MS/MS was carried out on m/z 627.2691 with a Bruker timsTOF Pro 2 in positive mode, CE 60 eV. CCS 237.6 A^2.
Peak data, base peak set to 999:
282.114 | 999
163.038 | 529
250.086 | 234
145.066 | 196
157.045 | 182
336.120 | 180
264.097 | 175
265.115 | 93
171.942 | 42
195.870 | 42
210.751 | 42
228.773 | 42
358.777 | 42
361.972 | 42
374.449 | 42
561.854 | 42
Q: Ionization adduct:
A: [2M+H]+
Q: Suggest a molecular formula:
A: C18H19NO4
Q: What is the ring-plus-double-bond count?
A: 10
Q: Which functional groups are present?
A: ester, amide, methoxy, benzene ring
Q: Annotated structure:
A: c1c(NC(=O)c2cccc(C(=O)OC)c2)cccc1C(C)OC
